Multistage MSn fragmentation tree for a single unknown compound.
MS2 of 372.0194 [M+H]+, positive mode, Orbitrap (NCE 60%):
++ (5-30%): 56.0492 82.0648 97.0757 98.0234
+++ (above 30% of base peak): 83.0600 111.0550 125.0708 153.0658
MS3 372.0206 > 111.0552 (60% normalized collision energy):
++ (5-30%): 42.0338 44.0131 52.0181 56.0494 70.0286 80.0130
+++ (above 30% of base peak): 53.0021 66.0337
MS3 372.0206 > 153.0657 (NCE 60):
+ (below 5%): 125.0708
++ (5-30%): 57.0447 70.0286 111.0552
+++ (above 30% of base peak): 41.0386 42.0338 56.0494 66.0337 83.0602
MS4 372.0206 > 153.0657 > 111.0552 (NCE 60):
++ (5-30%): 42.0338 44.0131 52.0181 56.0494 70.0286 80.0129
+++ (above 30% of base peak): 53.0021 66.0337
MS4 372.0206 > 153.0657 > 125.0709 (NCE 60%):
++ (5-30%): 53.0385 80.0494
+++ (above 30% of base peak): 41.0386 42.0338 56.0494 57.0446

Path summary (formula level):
C13H15IN3O2+ -(C8H8INO)-> C5H7N2O+
C13H15IN3O2+ -(C6H6IN)-> C7H9N2O2+ -(C2H2O)-> C5H7N2O+
C13H15IN3O2+ -(C6H6IN)-> C7H9N2O2+ -(CO)-> C6H9N2O+
Which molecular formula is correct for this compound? C13H14IN3O2. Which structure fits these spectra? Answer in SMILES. CC1=NNC(=O)C(CC(=O)Nc2ccc(I)cc2)C1.
